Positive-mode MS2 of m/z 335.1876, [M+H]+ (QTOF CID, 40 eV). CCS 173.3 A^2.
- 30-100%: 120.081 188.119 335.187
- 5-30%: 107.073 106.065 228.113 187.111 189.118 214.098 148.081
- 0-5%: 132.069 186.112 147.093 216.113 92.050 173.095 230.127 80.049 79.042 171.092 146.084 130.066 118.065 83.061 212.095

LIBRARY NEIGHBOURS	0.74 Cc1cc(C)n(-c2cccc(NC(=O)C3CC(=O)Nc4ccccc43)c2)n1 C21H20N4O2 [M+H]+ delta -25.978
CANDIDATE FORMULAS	C20H22N4O (+2.9 ppm), C16H28ClFN2O2 (-6.0 ppm), C18H32Cl2O (-8.1 ppm); 31 CHNOPSFCl formulas within 10 ppm
FORMULA	C20H22N4O
FRAGMENTS	188.119 C11H14N3+; 120.081 C8H10N+; 107.073 C7H9N+
SMILES	Cc1cc(C)n(-c2cccc(NC(=O)CC(C)c3ccncc3)c2)n1
